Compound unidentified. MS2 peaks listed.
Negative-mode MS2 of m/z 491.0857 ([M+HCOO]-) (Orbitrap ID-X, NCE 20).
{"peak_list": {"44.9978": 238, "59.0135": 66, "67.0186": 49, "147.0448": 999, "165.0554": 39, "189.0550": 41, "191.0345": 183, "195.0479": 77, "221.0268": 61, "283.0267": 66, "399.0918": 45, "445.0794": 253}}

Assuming [M+HCOO]-, what neutral mass results? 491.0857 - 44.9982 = 446.0875 Da.
Taking C18H22O11S from the 177 candidates at 5 ppm (-1.8 ppm error, RDBE 8).
Identify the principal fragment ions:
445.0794 C18H21O11S-, loss of formic acid from the adduct (CH2O2)
283.0267 C12H11O6S-, loss of C7H12O7
221.0268 C11H9O3S-, loss of C8H14O10
195.0479 C10H11O2S-, loss of C9H12O11
191.0345 C10H7O4-, loss of C9H16O9S
147.0448 C9H7O2-, loss of C10H16O11S
67.0186 C4H3O-, loss of C15H20O12S
59.0135 C2H3O2-, loss of C17H20O11S; acetate or sugar cross-ring ion
44.9978 CHO2-, loss of C18H22O11S
Suggested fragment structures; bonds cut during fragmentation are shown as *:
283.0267 *OC1OC=C2C(=O)OC3C=C(COC(=O)SC)C1C23
The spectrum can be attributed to Paederoside, C18H22O11S, CSC(=O)OCC1=CC2OC(=O)C3=COC(OC4OC(CO)C(O)C(O)C4O)C1C32.
NP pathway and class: Terpenoids > Monoterpenoids > Iridoids monoterpenoids
What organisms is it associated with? Paederia scandens, Paederia foetida, Saprosma scortechinii, among others
